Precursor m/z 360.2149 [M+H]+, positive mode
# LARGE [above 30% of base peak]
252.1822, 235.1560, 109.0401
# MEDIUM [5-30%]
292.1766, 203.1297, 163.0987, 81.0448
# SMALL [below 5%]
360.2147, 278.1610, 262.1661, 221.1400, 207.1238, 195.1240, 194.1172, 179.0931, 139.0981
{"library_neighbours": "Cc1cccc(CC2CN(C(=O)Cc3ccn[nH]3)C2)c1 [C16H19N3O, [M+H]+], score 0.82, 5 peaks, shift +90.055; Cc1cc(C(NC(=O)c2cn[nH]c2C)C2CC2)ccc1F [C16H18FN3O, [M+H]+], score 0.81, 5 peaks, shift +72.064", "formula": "C17H25N7O2", "precursor_ion": "C17H26N7O2+", "fragments": "292.1766 C14H22N5O2+; 252.1822 C12H22N5O+; 235.1560 C12H19N4O+; 203.1297 C11H15N4+; 109.0401 C5H5N2O+", "rdbe": "9", "smiles": "COC1CC(CNC(=O)Cn2ccnc2)N(c2cc(N(C)C)ncn2)C1", "name": "N-{[(2R,4R)-1-[6-(dimethylamino)pyrimidin-4-yl]-4-methoxypyrrolidin-2-yl]methyl}-2-(1H-imidazol-1-yl)acetamide", "instrument": "Bruker timsTOF Pro 2", "collision_energy": "40 eV", "ccs": "189.3"}
